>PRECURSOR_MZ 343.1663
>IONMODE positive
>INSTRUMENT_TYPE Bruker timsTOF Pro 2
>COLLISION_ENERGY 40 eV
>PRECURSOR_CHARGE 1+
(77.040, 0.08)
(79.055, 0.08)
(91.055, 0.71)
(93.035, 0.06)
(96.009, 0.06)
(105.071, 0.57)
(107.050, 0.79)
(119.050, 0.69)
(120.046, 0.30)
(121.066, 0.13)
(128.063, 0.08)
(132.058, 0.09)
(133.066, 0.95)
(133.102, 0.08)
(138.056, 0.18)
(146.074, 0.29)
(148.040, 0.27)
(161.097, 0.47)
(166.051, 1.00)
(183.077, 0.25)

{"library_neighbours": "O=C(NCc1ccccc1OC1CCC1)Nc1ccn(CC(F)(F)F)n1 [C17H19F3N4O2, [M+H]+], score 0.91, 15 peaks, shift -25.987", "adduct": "[M+H]+", "neutral_mass": "342.1580", "candidate_formulas": "C19H22N2O4 (+3.1 ppm), C11H27ClN6O2S (-4.2 ppm), C19H25ClF2O (+8.3 ppm); 55 CHNOPSFCl formulas within 10 ppm", "formula": "C19H22N2O4", "fragments": "166.051 C8H8NO3+; 133.066 C9H9O+; 107.050 C7H7O+", "diagnostic_ions": "91.055 = benzyl/tropylium", "smiles": "O=C(NCc1ccccc1OC1CCC1)c1ncoc1C1CCCO1"}
